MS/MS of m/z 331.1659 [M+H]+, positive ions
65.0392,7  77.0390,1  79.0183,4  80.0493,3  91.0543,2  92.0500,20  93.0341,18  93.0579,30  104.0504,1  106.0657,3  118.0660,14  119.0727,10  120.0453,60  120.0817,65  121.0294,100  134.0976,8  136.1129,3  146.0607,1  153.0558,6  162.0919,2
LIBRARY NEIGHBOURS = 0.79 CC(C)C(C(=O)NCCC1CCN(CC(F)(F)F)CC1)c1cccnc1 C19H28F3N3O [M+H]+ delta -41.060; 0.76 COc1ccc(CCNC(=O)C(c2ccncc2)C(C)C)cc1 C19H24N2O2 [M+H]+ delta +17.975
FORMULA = C18H22N2O4
PRECURSOR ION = C18H23N2O4+
SMILES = COC(=O)c1cc(CNC(=O)C(c2ccncc2)C(C)C)oc1C
NAME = methyl 2-methyl-5-{[3-methyl-2-(pyridin-4-yl)butanamido]methyl}furan-3-carboxylate
INSTRUMENT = Bruker timsTOF Pro 2
COLLISION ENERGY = 60 eV
CCS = 176.8
